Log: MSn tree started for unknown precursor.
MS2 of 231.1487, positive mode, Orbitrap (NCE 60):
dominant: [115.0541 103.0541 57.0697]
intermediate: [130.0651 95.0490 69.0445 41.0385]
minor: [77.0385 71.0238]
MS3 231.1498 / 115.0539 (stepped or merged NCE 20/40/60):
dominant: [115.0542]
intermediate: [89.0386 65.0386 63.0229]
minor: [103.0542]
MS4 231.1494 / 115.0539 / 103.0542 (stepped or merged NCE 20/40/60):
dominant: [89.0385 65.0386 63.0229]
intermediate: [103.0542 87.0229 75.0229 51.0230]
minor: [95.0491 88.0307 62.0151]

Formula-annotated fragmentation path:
C14H19N2O+, minus C5H12N2O gives C9H7+, minus C gives C8H7+
Ion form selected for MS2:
[M+H]+
Identify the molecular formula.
C14H18N2O
SMILES:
CC(C)(C)C(=O)N1N=CCC1c1ccccc1
